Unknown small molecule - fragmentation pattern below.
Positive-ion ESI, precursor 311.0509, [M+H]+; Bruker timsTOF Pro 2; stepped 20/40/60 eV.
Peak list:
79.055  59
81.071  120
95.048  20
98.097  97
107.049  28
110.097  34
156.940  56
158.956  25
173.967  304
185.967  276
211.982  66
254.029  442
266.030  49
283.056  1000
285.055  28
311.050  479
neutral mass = 310.0429
precursor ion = C12H16BrN4O+
fragments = 283.056 C11H16BrN4+, 254.029 C10H13BrN3+, 173.967 C4H5BrN3+
neutral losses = CO (carbon monoxide) to 283.056
formula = C12H15BrN4O
rdbe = 7
groups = lactam; aniline nitrogen; piperazine; pyrimidine; aryl bromide
smiles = O=C1CN(c2ncc(Br)cn2)C2CCCCC2N1
